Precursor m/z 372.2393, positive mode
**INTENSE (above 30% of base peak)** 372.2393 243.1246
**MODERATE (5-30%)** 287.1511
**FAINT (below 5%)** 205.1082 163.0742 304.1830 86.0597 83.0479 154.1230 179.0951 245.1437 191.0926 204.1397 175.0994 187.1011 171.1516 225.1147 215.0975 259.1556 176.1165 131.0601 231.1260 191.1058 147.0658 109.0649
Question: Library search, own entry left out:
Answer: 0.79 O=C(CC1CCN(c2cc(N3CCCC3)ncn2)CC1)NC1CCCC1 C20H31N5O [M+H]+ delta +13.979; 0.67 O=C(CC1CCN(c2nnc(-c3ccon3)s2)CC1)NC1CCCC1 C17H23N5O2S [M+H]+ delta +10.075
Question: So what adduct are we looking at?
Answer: [M+H]+
Question: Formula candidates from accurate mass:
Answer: C20H29N5O2 (-0.3 ppm), C20H37NOS2 (+1.0 ppm), C12H30FN7O5 (+7.5 ppm), C15H35ClFN5S (+9.3 ppm); 29 CHNOPSFCl formulas within 10 ppm
Question: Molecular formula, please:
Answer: C20H29N5O2
Question: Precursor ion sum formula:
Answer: C20H30N5O2+
Question: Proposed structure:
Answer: CCn1c(C)cc(C(=O)N2CCCN(Cc3noc(C4CC4)n3)CC2)c1C
Question: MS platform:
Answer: Bruker timsTOF Pro 2
Question: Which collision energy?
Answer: 20/40/60 eV combined
Question: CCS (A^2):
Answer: 201.8
